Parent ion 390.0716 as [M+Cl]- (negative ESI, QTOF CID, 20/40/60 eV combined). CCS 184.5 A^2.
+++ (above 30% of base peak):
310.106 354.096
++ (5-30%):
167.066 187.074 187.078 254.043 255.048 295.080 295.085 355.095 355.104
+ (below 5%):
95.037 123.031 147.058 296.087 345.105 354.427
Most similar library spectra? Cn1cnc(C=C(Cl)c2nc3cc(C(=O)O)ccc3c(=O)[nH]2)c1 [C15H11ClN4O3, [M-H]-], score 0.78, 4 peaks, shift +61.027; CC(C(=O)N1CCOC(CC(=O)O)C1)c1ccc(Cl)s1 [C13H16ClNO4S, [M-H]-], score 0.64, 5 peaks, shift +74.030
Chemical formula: C17H16F3NO4
List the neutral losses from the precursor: ClH (hydrogen chloride) to 354.096
What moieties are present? carboxylic acid; amide; benzene ring; furan; trifluoromethyl
Structure, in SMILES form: CC(C)(CNC(=O)c1cc(C(=O)O)co1)c1ccc(C(F)(F)F)cc1
